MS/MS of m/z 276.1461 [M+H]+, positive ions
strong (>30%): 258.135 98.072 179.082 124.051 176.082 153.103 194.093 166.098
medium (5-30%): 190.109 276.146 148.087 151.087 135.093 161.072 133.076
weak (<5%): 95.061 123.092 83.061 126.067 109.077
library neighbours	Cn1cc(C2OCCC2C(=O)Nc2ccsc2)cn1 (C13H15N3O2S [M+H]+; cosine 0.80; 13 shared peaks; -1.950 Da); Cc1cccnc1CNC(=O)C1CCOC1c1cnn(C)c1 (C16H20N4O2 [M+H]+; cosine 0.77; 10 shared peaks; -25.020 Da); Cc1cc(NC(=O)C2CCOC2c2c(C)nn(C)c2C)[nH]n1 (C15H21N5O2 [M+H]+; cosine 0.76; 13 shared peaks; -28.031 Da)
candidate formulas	C13H17N5O2 (+2.2 ppm), C11H22N3O3P (-3.8 ppm), C10H21ClF3N3 (+4.4 ppm), C7H19F2N5O4 (-6.1 ppm), C12H21NO6 (+7.0 ppm); 11 CHNOPSFCl formulas within 10 ppm
formula	C13H17N5O2
smiles	Cc1cc(NC(=O)C2CCOC2c2cnn(C)c2)[nH]n1
instrument	Bruker timsTOF Pro 2
collision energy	20 eV
ccs	162.8
